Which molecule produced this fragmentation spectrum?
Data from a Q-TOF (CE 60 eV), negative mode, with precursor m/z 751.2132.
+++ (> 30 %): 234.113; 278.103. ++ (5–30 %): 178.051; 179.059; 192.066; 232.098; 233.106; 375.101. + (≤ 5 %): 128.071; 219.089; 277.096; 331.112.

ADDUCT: [2M-H]-
FRAGMENTS: 278.103 C14H16NO5-; 234.113 C13H16NO3-; 178.051 C9H8NO3-
FORMULA: C18H20N2O5S
RDBE: 10
GROUPS: carboxylic acid; amide; methoxy; benzene ring; piperidine; thiazole
SMILES: COc1cc(C(=O)N2CCCC(C(=O)O)C2)ccc1OCc1cscn1
